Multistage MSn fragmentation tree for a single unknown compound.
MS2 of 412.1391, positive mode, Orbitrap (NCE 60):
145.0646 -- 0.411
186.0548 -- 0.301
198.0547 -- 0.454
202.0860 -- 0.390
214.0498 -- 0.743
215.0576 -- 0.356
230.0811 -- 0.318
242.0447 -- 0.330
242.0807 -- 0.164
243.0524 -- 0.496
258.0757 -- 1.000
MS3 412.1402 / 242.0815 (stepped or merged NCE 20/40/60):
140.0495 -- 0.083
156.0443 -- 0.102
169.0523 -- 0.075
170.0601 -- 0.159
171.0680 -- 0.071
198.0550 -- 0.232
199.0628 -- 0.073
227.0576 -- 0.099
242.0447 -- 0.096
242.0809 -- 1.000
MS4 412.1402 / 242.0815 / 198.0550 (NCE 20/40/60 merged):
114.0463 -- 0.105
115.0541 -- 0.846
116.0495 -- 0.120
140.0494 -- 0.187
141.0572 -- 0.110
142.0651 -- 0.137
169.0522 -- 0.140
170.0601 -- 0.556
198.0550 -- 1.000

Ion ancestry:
C22H22NO7+, minus C8H10O4 gives C14H12NO3+, minus C2H4O gives C12H8NO2+
Q: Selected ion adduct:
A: [M+H]+
Q: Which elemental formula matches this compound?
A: C22H21NO7
Q: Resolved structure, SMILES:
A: COC(=O)c1cc(OC)c(OC)cc1NC(=O)c1ccoc1COc1ccccc1
